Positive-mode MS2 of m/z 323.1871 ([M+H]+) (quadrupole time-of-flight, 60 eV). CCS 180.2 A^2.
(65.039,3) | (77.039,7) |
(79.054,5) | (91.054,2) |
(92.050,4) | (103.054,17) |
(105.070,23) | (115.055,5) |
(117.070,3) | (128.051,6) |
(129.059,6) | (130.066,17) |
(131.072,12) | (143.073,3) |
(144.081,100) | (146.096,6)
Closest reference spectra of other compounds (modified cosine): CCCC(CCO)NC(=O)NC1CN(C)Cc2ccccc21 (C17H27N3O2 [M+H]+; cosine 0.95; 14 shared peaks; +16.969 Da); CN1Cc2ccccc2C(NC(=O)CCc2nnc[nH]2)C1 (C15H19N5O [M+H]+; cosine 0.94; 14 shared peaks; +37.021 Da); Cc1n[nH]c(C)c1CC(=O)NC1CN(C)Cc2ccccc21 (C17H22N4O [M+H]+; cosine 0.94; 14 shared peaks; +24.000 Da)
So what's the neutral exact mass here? 322.1794
Possible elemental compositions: C19H22N4O (+1.4 ppm), C18H27ClN2O (-4.2 ppm), C18H26O5 (+5.6 ppm), C12H27N4O4P (+8.8 ppm); 26 CHNOPSFCl formulas within 10 ppm
Which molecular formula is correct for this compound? C19H22N4O
Functional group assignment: amide, tertiary amine, benzene ring, pyrimidine
Output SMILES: C1CC1c1nc(C)ncc1C(=O)NC1CN(C)Cc2ccccc21
